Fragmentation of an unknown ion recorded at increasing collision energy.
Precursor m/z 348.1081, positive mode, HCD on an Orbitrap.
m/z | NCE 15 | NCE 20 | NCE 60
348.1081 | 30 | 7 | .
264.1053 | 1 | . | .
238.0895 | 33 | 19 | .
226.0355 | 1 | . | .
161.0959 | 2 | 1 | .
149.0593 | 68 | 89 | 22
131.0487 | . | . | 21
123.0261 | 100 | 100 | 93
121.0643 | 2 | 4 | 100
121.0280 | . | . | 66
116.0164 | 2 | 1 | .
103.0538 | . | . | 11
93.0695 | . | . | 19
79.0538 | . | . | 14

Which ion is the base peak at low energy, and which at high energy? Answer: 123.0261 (C7H7S+) and 121.0643 (C8H9O+), respectively.
Adduct: [M+H]+. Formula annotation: C18H21NO2S2. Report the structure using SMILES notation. S1CCN(C(=O)c2ccccc2OCC)CCC1c1cccs1.
